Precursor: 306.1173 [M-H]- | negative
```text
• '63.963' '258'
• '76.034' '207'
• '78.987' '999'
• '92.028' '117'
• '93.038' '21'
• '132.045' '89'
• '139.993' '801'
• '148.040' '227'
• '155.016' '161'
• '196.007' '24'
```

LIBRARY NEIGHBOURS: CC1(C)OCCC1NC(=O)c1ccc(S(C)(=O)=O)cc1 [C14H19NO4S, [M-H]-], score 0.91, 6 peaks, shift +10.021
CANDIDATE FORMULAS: C16H21NO3S (+1.2 ppm), C13H22FNO4S (-2.5 ppm), C12H21NO8 (-7.0 ppm), C8H17F4N5O3 (-7.1 ppm), C14H20F3NOS (+9.1 ppm); 33 CHNOPSFCl formulas within 10 ppm
FORMULA: C16H21NO3S
SMILES: CS(=O)(=O)c1ccc(C(=O)NCCC2=CCCCC2)cc1
NAME: N-[2-(cyclohex-1-en-1-yl)ethyl]-4-methanesulfonylbenzamide
INSTRUMENT: Bruker timsTOF Pro 2
COLLISION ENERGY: 60 eV
CCS: 180.5
